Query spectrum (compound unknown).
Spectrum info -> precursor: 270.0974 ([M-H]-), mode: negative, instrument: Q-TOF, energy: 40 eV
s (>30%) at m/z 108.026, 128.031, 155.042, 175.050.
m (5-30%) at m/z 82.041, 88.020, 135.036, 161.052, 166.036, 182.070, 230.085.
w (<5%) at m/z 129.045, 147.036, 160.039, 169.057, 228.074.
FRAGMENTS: 230.085 C11H9FN5-, 175.050 C7H6F3N2-, 161.052 C9H6FN2-, 155.042 C7H5F2N2-, 135.036 C7H4FN2-, 128.031 C6H4F2N-, 88.020 C6H2N-, 82.041 C3H4N3-
FORMULA: C11H12F3N5
GROUPS: aniline nitrogen, pyridine, trifluoromethyl
SMILES: Cc1cc(C(F)(F)F)cnc1NCCc1c[nH]nn1
